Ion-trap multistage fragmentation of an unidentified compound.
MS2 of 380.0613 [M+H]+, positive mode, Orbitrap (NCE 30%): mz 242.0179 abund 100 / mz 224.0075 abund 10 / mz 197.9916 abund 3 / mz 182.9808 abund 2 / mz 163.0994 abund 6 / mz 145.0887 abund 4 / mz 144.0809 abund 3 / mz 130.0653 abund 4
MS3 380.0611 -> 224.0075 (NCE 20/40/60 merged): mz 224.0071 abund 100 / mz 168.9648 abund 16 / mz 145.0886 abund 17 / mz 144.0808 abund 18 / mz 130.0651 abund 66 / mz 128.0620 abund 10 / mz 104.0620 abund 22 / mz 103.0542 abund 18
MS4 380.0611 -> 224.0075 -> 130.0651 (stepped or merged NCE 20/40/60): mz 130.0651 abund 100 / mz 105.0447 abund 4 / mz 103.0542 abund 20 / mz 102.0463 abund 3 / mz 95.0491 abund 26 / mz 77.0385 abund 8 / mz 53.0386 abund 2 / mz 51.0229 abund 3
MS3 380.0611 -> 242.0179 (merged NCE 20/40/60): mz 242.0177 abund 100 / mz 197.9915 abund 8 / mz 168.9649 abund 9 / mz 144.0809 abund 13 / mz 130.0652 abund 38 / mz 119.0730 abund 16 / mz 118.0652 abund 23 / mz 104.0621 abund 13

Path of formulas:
C16H19BrN3O3+ -(C6H8N2O3)-> C10H11BrN+ -(CH3Br)-> C9H8N+
C16H19BrN3O3+ -(C6H6N2O2)-> C10H13BrNO+
Formula: C16H18BrN3O3
Smiles: Cc1cc(CNC(=O)N2CCOC(c3ccccc3Br)C2)on1
